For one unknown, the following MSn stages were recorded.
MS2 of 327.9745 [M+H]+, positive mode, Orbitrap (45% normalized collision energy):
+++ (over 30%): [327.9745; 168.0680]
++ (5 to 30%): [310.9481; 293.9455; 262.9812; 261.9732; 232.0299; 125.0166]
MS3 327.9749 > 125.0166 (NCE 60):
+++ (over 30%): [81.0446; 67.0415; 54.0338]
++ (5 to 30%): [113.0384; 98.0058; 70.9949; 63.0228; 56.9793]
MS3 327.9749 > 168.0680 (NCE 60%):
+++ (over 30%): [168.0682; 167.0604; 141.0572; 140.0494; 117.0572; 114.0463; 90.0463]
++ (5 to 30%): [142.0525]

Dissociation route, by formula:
C11H11BrN3O2S+ -(BrH3NO2S)-> C11H8N2+
From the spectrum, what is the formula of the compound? C11H10BrN3O2S. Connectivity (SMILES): NS(=O)(=O)c1cnccc1Nc1cccc(Br)c1. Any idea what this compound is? 4-(3-bromoanilino)-3-pyridinesulfonamide.
